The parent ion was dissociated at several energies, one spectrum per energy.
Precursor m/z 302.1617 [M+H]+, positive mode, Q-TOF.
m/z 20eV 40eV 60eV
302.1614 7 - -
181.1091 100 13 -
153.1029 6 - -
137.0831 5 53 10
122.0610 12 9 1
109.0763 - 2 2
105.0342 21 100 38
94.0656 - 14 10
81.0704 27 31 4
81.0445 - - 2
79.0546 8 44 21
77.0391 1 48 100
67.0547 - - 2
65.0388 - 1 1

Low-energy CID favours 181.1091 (C8H13N4O+), whereas high-energy CID favours 77.0391 (C6H5+).
FRAGMENTS	181.1091 C8H13N4O+, 137.0831 C6H9N4+, 122.0610 C7H8NO+, 105.0342 C7H5O+, 94.0656 C6H8N+, 79.0546 C6H7+, 77.0391 C6H5+
FORMULA	C15H19N5O2
SMILES	O=C(NC1(c2nnn(CCO)n2)CCCC1)c1ccccc1
